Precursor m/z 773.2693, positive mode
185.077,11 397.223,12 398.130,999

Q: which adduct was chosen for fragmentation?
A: [2M+Na]+
Q: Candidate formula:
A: C19H19F2N3O3
Q: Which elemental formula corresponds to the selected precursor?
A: C38H38F4N6NaO6+
Q: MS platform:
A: Bruker timsTOF Pro 2
Q: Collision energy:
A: 20/40/60 eV combined
Q: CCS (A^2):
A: 255.5
